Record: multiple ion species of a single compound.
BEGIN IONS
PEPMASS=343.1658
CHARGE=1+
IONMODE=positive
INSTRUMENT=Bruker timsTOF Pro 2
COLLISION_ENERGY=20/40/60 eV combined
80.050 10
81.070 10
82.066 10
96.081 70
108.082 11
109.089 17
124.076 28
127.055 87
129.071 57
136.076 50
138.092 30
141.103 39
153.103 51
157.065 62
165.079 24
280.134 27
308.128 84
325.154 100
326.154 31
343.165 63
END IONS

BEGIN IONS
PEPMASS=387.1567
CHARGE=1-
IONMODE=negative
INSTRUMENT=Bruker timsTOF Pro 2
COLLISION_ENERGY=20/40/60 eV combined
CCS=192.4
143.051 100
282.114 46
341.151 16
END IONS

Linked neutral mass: 342.1585 from 343.1658 as [M+H]+; 342.1585 from 387.1567 as [M+HCOO]-
1. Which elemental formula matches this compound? C19H22N2O4
2. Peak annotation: from the [M+H]+ precursor, 325.154 C19H21N2O3+, 308.128 C19H18NO3+, 157.065 C11H9O+, 127.055 C10H7+, 96.081 C6H10N+
3. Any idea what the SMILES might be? NC(=O)CC1(O)CCCN(C(=O)COc2ccc3ccccc3c2)C1
4. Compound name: 2-{3-hydroxy-1-[2-(naphthalen-2-yloxy)acetyl]piperidin-3-yl}acetamide
